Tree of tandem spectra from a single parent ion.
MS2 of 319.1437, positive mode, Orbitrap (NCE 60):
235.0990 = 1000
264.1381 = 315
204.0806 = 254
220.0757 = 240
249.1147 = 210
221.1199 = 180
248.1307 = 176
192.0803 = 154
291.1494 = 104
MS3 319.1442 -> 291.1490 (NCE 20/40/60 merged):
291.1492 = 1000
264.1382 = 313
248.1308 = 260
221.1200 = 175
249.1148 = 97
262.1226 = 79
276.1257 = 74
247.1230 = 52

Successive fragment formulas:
C20H19N2O2+ -(CO)-> C19H19N2O+
Adduct	[M+H]+
Formula	C20H18N2O2
Smiles	COc1cccc(-c2cc(C(=O)NC3CC3)c3ccccc3n2)c1
